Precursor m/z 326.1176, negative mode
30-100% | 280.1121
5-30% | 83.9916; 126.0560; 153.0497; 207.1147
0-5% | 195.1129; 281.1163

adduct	[M+HCOO]-
formula	C13H19N3O2S
groups	alcohol; urea; thiazole
smiles	O=C(NCC1(CO)CC1)NC(c1nccs1)C1CC1
instrument	Bruker timsTOF Pro 2
collision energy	20/40/60 eV combined
ccs	176.4
